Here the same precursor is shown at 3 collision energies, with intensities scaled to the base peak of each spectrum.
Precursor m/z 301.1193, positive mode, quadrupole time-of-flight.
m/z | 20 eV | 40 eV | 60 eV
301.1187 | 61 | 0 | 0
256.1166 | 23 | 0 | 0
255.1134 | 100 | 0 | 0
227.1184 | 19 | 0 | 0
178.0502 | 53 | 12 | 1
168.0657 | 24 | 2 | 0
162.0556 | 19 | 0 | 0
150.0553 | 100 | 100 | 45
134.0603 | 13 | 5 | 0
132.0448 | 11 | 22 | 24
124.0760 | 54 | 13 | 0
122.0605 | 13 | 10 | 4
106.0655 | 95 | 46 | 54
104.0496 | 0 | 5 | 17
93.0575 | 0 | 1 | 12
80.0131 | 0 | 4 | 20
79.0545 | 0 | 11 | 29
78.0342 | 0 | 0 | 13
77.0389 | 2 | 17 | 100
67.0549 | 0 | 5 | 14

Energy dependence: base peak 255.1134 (C15H15N2O2+) at low CE -> 77.0389 (C6H5+) at high CE.
{"adduct": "[M+H]+", "fragments": "255.1134 C15H15N2O2+; 227.1184 C14H15N2O+; 178.0502 C9H8NO3+; 162.0556 C9H8NO2+; 150.0553 C8H8NO2+; 134.0603 C8H8NO+; 132.0448 C8H6NO+; 124.0760 C7H10NO+", "formula": "C16H16N2O4", "smiles": "O=C(O)CN(C(=O)c1noc2c1CCCC2)c1ccccc1", "name": "2-[N-phenyl-1-(4,5,6,7-tetrahydro-1,2-benzoxazol-3-yl)formamido]acetic acid"}
